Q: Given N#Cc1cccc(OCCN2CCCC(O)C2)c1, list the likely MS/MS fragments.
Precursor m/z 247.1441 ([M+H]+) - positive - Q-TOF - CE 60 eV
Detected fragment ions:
Intense, > 30 % | 75.023, 82.066, 83.073, 91.055, 102.034, 116.050
Moderate, 5–30 % | 96.081, 110.097
